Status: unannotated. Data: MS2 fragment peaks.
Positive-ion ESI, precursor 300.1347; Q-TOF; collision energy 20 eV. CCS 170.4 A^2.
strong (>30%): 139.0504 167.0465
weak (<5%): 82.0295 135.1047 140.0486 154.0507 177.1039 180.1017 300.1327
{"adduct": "[M+H]+", "neutral_mass": "299.1270", "formula": "C16H17N3O3", "name": "3-methyl-1-[2-(2-methyl-2,3-dihydro-1H-indol-1-yl)-2-oxoethyl]-1,2,3,4-tetrahydropyrimidine-2,4-dione", "smiles": "CC1Cc2ccccc2N1C(=O)Cn1ccc(=O)n(C)c1=O"}
